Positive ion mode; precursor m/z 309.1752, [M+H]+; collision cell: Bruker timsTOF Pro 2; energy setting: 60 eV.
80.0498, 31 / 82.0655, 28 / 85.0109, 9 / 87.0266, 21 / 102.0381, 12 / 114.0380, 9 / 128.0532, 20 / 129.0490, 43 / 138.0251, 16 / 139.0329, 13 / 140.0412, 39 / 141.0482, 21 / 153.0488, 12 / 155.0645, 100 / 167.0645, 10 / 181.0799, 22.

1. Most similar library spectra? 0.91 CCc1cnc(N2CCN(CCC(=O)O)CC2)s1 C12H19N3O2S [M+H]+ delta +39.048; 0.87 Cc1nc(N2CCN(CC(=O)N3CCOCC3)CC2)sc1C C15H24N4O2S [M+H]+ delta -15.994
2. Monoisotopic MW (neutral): 308.1671
3. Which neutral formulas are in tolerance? C15H24N4OS (+2.7 ppm), C14H29ClN2OS (-3.2 ppm), C7H20F4N8O (-5.5 ppm), C17H25ClN2O (+7.7 ppm); 23 CHNOPSFCl formulas within 10 ppm
4. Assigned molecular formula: C15H24N4OS
5. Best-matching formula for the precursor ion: C15H25N4OS+
6. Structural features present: amide; tertiary amine; piperazine; pyrrolidine; thiazole
7. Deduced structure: CCc1cnc(N2CCN(CC(=O)N3CCCC3)CC2)s1
8. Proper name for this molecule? 2-[4-(5-ethyl-1,3-thiazol-2-yl)piperazin-1-yl]-1-(pyrrolidin-1-yl)ethan-1-one
